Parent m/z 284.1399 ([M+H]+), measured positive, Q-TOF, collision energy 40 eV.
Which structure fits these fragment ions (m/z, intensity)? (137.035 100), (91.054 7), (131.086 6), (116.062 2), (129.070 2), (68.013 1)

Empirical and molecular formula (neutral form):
C16H17N3O2
Top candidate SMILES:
c12cc(C(=O)N3CCc4ccccc4C3C)nn1CCO2
